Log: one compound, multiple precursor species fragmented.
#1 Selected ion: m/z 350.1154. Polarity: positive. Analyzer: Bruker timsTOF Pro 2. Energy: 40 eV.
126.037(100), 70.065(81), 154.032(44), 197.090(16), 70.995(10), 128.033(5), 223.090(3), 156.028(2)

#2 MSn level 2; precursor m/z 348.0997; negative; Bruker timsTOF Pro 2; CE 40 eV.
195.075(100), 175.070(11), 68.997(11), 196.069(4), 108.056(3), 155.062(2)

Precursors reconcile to 349.1081 from 350.1154 as [M+H]+; 349.1070 from 348.0997 as [M-H]-.
Formula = C14H18F3N3O2S
Fragments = from the [M-H]- precursor, 195.075 C7H10F3N2O-
Smiles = CCc1nc(CC(=O)N2CCCC2C(=O)NCC(F)(F)F)cs1
